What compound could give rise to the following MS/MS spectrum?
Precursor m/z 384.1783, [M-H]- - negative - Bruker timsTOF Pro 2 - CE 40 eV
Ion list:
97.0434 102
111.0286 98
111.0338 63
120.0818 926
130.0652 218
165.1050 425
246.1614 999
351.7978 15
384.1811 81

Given [M-H]-, one obtains M = 384.1783 + 1.0073 = 385.1856 Da.
Of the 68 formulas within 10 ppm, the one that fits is C21H27N3O2S (+8.3 ppm, RDBE 10).
Going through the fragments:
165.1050 C9H13N2O-, loss of C12H13NOS
120.0818 C8H10N-, loss of C13H16N2O2S
111.0286 C6H7S-, loss of C15H19N3O2
The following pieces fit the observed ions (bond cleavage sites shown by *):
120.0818 *Nc1c(C)cccc1C
111.0286 *CCc1cccs1
What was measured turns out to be Cc1cccc(C)c1NC(=O)CN1CCN(C(=O)CCc2cccs2)CC1, i.e. C21H27N3O2S.
